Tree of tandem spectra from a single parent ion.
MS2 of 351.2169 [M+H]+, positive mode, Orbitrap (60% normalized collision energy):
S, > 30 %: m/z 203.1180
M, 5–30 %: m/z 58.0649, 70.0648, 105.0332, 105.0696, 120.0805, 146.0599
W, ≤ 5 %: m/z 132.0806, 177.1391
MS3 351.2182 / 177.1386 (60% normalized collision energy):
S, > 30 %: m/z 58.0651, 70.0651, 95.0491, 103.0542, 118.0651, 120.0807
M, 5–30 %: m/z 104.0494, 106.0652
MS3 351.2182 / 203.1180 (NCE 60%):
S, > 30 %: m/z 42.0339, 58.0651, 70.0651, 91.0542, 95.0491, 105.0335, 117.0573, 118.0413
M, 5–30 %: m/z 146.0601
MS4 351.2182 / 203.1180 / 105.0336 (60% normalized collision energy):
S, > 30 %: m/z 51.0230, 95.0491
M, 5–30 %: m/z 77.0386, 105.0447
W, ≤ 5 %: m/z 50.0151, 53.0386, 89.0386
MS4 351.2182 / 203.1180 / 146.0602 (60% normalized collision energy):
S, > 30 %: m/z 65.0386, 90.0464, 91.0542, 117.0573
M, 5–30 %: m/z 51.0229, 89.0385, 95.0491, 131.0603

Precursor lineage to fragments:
C21H27N4O+, minus C10H10N2O gives C11H17N2+
C21H27N4O+, minus C9H12N2 gives C12H15N2O+, minus C5H10N2 gives C7H5O+
C21H27N4O+, minus C9H12N2 gives C12H15N2O+, minus C3H7N gives C9H8NO+
Empirical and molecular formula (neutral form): C21H26N4O
Structural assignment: CN1CCN(c2ccc(C(=O)Nc3ccc(C4CC4N)cc3)cc2)CC1
